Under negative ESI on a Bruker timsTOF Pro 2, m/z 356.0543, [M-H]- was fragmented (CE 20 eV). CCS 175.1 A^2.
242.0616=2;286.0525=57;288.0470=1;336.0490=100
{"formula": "C16H11F4NO4", "neutral_losses": "FH (hydrogen fluoride) to 336.0490", "groups": "ester, amide, methoxy, benzene ring, aryl fluoride", "smiles": "COC(=O)c1cc(NC(=O)c2ccccc2OC(F)F)c(F)cc1F"}
